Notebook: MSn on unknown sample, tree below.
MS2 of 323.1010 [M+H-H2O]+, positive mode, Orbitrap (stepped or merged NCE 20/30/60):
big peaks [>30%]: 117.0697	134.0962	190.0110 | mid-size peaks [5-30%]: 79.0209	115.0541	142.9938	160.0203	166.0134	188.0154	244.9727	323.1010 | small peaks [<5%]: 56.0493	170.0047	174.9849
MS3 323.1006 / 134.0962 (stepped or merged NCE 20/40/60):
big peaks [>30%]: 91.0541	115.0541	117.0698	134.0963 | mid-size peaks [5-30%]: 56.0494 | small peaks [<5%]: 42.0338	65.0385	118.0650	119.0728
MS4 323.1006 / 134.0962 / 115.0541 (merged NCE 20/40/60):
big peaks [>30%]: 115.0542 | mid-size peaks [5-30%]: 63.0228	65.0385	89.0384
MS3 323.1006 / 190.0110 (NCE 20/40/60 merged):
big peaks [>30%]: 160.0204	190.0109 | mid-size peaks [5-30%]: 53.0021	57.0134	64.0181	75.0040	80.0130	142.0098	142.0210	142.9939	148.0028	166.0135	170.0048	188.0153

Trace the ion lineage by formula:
C16H14F3N2O2+, minus C7H2F3NO2 gives C9H12N+, minus H5N gives C9H7+
C16H14F3N2O2+, minus C9H11N gives C7H3F3NO2+
{"formula": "C16H15F3N2O3", "smiles": "CC(O)(CNC(=O)c1c[nH]c(=O)c(C(F)(F)F)c1)c1ccccc1"}
